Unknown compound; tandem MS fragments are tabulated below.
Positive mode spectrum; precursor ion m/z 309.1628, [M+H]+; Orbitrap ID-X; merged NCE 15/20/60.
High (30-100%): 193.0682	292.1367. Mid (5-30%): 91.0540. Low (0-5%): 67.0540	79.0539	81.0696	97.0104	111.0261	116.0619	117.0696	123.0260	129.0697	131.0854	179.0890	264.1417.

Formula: C16H24N2O2S
Translate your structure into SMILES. CC(C)N(CC(N)=O)C(=O)c1csc(C2CCCCC2)c1
